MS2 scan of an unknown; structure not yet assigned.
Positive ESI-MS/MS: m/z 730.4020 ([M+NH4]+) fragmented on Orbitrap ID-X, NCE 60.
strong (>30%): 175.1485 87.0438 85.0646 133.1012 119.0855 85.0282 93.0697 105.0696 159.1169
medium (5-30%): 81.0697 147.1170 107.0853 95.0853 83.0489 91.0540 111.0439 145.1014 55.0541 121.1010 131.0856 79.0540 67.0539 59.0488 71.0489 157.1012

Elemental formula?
C36H56O14
Which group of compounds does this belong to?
Steroids and steroid derivatives / Steroid lactones
Which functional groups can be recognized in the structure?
lactone; alcohol; methoxy; glycoside; steroid-type tetracycle
Identified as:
Acobioside a
Top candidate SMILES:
COC1C(O)C(OC2CC(O)C3(C)C(CCC4C3CCC3(C)C(C5=CC(=O)OC5)CCC43O)C2)OC(C)C1OC1OC(CO)C(O)C(O)C1O
In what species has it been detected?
Acokanthera oblongifolia
